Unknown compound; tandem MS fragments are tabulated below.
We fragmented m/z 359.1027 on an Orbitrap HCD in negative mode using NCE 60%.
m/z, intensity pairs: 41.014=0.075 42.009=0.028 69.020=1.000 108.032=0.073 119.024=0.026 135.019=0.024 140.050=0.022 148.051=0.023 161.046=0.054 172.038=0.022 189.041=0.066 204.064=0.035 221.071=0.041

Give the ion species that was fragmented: [M+Cl]-. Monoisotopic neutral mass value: 324.1335. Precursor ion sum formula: C16H16ClN6O2-. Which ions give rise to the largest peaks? 221.071 C14H9N2O-; 108.032 C3H2N5-; 69.020 CHN4-. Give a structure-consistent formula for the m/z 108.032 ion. C3H2N5-. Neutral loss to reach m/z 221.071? C2H7ClN4O. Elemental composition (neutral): C16H16N6O2. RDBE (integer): 12. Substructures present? amide, methoxy, benzene ring, pyridine. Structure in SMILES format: COc1ncccc1NC(=O)C(Cc1ccccc1)n1cnnn1.
